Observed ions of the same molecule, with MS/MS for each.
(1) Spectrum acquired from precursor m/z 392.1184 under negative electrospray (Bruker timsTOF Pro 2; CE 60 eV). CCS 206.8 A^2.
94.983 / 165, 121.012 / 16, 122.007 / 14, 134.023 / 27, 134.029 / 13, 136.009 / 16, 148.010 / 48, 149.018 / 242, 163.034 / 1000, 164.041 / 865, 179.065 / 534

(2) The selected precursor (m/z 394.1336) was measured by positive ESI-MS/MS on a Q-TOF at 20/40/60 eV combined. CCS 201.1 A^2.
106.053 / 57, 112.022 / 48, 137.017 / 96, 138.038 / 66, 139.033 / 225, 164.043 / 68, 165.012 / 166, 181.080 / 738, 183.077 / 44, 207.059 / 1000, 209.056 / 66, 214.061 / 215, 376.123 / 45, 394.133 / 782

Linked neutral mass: 393.1257 from 392.1184 as [M-H]-, 393.1263 from 394.1336 as [M+H]+
1. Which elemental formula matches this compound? C20H19N5O2S
2. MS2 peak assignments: from the [M+H]+ precursor, 214.061 C11H8N3O2+; 207.059 C10H11N2OS+; 181.080 C9H13N2S+; 165.012 C7H5N2OS+; 139.033 C6H7N2S+
3. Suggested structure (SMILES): CC(C)c1nn(C)c2sc(C(=O)Nc3cccc(Oc4cccnn4)c3)cc12
